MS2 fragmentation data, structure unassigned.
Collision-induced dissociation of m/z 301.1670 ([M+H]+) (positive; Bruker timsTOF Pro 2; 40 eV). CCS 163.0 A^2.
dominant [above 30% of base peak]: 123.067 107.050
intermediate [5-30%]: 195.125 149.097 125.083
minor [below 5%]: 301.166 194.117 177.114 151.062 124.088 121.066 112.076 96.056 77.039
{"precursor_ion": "C16H21N4O2+", "fragments": "195.125 C9H15N4O+, 177.114 C9H13N4+, 149.097 C10H13O+, 125.083 C5H9N4+, 123.067 C5H7N4+, 107.050 C7H7O+, 77.039 C6H5+", "formula": "C16H20N4O2", "smiles": "CC(C)(Cc1ccc(O)cc1)C(=O)N1CCn2ncnc2C1", "name": "3-(4-hydroxyphenyl)-2,2-dimethyl-1-{5H,6H,7H,8H-[1,2,4]triazolo[1,5-a]pyrazin-7-yl}propan-1-one"}
